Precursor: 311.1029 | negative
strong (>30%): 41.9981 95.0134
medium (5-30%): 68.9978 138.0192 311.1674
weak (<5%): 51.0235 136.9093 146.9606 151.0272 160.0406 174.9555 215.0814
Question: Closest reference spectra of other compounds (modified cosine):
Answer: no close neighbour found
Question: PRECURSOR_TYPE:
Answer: [M-H]-
Question: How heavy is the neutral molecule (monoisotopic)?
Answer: 312.1110
Question: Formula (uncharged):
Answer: C17H16N2O4
Question: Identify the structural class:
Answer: Indoles and derivatives / Indoles
Question: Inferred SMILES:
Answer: COc1ccc2[nH]cc(CCNC(=O)c3cc(=O)cco3)c2c1
Question: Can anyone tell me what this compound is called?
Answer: Piromelatine
Question: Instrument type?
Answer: Orbitrap ID-X
Question: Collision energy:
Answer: 30% (normalized)
